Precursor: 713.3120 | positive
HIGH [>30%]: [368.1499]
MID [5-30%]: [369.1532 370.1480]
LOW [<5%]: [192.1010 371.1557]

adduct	[2M+Na]+
formula	C16H27NO5S
smiles	COC(=O)C1CC12CCN(S(=O)(=O)CC1(OC)CCCC1)CC2
instrument	Bruker timsTOF Pro 2
collision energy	60 eV
ccs	268.2
